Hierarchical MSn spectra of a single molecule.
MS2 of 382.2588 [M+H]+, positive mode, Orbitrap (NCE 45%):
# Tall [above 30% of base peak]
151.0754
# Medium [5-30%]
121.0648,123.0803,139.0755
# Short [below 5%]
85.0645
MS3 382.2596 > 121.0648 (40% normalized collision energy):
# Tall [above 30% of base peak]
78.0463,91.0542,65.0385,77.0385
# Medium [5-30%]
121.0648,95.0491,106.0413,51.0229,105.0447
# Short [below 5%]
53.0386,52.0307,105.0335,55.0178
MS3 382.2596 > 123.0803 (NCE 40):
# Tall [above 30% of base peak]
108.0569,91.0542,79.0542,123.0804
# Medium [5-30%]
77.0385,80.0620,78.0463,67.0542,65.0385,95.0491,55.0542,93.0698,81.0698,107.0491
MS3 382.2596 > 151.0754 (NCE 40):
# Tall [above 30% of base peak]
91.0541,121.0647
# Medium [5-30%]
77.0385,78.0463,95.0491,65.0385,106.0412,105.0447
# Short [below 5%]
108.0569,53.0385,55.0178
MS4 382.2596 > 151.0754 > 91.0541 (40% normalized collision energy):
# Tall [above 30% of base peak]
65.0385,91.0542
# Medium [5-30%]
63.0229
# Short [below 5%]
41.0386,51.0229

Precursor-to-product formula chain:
C21H36NO5+ -(C13H27NO4)-> C8H9O+
C21H36NO5+ -(C13H25NO4)-> C8H11O+
C21H36NO5+ -(C12H25NO3)-> C9H11O2+ -(C2H4O2)-> C7H7+
Proposed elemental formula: C21H35NO5. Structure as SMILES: COc1ccc(OC)c(COCC(O)CN2C(C)(C)CC(O)CC2(C)C)c1.
